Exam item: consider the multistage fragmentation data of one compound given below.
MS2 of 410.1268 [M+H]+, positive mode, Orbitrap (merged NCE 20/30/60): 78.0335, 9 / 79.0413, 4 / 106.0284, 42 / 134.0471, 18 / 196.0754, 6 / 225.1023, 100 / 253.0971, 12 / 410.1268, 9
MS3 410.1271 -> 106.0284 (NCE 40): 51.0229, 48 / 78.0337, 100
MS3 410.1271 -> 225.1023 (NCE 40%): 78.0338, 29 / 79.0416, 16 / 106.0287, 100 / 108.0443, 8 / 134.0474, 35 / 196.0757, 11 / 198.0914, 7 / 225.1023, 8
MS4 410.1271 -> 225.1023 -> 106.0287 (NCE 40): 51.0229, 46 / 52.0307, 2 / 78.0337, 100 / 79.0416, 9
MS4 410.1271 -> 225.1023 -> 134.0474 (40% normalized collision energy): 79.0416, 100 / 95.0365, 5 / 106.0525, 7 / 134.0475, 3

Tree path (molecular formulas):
C22H21ClN3O3+ -(C16H17ClN2O2)-> C6H4NO+
C22H21ClN3O3+ -(C8H8ClNO2)-> C14H13N2O+ -(C8H9N)-> C6H4NO+
C22H21ClN3O3+ -(C8H8ClNO2)-> C14H13N2O+ -(C7H7)-> C7H6N2O+
Question: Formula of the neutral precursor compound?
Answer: C22H20ClN3O3
Question: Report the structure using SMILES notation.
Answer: C(Cc1ccccc1)(NC(=O)c1cccnc1)C(=O)Nc1ccc(OC)c(Cl)c1
